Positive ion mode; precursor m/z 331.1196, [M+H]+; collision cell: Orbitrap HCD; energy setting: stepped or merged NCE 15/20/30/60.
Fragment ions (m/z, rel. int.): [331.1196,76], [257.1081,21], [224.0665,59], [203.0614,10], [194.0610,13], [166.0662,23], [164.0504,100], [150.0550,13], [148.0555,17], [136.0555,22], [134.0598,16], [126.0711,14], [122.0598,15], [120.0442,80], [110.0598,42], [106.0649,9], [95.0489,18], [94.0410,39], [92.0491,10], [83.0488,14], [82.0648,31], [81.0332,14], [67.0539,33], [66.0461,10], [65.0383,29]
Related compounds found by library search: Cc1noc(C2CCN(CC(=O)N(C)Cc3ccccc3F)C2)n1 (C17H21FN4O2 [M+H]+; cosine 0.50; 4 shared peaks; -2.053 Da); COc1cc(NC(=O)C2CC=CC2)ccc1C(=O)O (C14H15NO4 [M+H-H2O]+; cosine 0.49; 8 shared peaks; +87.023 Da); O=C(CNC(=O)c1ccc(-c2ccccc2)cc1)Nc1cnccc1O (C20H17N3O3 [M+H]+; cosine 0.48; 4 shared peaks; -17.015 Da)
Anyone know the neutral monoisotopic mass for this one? 330.1128
Possible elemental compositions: C16H23FO2S2 (-0.1 ppm), C16H15FN4O3 (-1.5 ppm), C15H19FO7 (+2.6 ppm), C13H24F2O3S2 (-3.5 ppm), C9H21ClFN6O2P (-3.9 ppm); 36 CHNOPSFCl formulas within 5 ppm
Provide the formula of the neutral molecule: C16H15FN4O3
Double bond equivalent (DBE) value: 11
Please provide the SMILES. Cc1c(F)cccc1NC(=O)c1cn(CC(O)c2ccco2)nn1
